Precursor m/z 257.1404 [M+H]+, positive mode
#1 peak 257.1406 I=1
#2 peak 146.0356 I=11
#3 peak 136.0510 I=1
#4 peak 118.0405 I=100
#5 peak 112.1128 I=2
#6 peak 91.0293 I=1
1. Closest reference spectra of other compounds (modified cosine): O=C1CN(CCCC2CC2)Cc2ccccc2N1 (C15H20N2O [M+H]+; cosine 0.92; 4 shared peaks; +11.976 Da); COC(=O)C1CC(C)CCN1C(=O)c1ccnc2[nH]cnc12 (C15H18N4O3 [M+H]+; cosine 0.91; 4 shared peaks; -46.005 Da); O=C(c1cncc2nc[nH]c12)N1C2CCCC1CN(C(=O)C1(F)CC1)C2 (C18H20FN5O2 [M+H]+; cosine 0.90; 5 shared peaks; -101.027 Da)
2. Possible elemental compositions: C14H16N4O (+2.8 ppm), C10H21FO6 (+3.5 ppm), C9H16F4N4 (+7.9 ppm); 14 CHNOPSFCl formulas within 10 ppm
3. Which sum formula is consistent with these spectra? C14H16N4O
4. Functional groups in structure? amide, pyridine, pyrrolidine, imidazole
5. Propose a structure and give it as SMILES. O=C(c1ccc2nc[nH]c2n1)N1CC2CCCC2C1
6. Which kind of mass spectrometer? Bruker timsTOF Pro 2
7. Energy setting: 40 eV
8. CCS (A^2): 159.9
